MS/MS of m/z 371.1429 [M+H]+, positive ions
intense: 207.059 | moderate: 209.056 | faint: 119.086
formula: C20H22N2O3S
precursor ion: C20H23N2O3S+
fragments: 207.059 C10H11N2OS+, 119.086 C9H11+
smiles: CCC(C(=O)OC(C)c1nc2sc(C)c(C)c2c(=O)[nH]1)c1ccccc1
instrument: Bruker timsTOF Pro 2
collision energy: 20 eV
ccs: 185.5
